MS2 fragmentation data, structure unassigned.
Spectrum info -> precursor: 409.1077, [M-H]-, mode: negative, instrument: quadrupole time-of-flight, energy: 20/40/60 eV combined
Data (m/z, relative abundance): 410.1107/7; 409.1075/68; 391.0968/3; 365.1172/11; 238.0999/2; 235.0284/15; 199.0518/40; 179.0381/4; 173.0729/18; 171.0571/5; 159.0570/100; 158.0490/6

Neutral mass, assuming [M-H]-: 409.1077 + 1.0073 = 410.1150 Da.
Taking C21H19ClN4O3 from the 217 candidates at 10 ppm (+1.0 ppm error, RDBE 14).
Assign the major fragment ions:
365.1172 C20H18ClN4O-, loss of CO2
235.0284 C11H8ClN2O2-, loss of C10H10N2O
199.0518 C11H7N2O2-, loss of C10H11ClN2O
173.0729 C10H9N2O-, loss of C11H9ClN2O2
159.0570 C9H7N2O-, loss of C12H11ClN2O2
Formula C21H19ClN4O3 - structure Cc1nc2ccccc2c(=O)n1CC(=O)NC1CCN(c2ccc(Cl)cc2)C1=O.
